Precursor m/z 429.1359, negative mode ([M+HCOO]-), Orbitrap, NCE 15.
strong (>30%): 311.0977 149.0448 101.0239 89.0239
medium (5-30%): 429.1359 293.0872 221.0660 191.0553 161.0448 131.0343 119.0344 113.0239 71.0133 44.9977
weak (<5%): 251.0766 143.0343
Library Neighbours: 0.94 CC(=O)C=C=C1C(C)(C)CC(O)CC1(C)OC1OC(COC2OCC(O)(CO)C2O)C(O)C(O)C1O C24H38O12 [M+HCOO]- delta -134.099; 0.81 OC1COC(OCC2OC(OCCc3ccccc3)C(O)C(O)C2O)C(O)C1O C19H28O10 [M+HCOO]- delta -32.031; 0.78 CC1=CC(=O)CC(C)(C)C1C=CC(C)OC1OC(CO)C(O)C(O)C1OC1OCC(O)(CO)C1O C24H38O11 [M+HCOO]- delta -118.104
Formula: C13H24N2O11
Fragments: 311.0977 C11H19O10-, 293.0872 C11H17O9-, 161.0448 C6H9O5-, 149.0448 C5H9O5-, 131.0343 C5H7O4-, 101.0239 C4H5O3-, 89.0239 C3H5O3-, 44.9977 CHO2-
Np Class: Alkaloids / Pseudoalkaloids / Azo and Azoxy alkaloids
Smiles: C[N+]([O-])=NCOC1OC(COC2OCC(O)C(O)C2O)C(O)C(O)C1O
Name: Macrozamin
Main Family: Zamiaceae
